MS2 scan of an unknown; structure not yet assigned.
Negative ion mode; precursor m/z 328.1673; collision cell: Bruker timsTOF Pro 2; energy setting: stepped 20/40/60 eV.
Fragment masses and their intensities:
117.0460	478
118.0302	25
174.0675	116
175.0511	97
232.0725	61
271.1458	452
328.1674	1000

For [M-H]- the neutral molecule weighs 328.1673 + 1.0073 = 329.1746.
Candidate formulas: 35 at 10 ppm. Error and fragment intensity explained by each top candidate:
C11H23N9OS -0.2 ppm, 87%
C18H23N3O3 +1.9 ppm, 100%
C13H24ClN7O +4.5 ppm, 91%
C12H24N7O2P +5.1 ppm, 100%
C11H20FN9O2 +6.6 ppm, 100%
Result: C18H23N3O3 (+1.9 ppm, RDBE 9). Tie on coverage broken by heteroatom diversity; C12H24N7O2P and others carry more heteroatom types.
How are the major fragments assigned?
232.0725 C11H10N3O3-, loss of C7H12
174.0675 C9H8N3O-, loss of C9H14O2
117.0460 C7H5N2-, loss of C11H17NO3
Annotated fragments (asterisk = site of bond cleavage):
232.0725 *OCC(=O)Nc1cccc(-c2nnc(C)o2)c1
174.0675 *Nc1cccc(-c2nnc(C)o2)c1
Identified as C1CCC(OCC(=O)Nc2cccc(-c3nnc(C)o3)c2)CC1C (molecular formula C18H23N3O3).
Mirror-image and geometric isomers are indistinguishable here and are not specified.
